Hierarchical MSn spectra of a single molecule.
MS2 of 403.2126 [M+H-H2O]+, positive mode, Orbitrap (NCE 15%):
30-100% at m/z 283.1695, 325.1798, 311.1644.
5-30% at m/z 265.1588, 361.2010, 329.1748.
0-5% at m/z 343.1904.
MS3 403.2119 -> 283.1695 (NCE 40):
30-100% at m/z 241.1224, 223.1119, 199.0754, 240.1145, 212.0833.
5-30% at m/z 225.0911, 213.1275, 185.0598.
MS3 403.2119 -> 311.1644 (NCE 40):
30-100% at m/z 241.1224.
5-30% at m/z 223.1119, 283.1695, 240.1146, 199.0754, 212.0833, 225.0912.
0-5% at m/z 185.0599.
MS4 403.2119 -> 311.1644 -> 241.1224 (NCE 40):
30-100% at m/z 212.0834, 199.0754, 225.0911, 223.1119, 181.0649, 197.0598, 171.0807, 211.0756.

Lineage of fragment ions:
C23H31O6+ -(C4H8O4)-> C19H23O2+
C23H31O6+ -(C3H8O3)-> C20H23O3+ -(C4H6O)-> C16H17O2+
Best-fit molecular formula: C23H32O7
What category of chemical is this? Prenol lipids / Diterpenoids
SMILES: COC(=O)C1(C)CCC(O)C2(C)c3cc(O)c(C(C)C)cc3C(O)C(OC(C)=O)C12
